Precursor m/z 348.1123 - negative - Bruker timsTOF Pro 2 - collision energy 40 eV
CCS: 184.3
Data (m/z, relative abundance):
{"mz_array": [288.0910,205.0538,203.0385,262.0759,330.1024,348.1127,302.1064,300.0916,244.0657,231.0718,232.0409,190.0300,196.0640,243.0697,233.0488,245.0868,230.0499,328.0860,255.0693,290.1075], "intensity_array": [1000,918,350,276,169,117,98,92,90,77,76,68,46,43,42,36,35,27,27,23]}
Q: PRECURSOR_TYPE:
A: [M-H]-
Q: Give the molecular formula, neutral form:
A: C17H20ClN3O3
Q: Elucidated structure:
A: CCc1[nH]c(-c2ccc(Cl)cc2)nc1C(=O)N(C)C1COCC1O
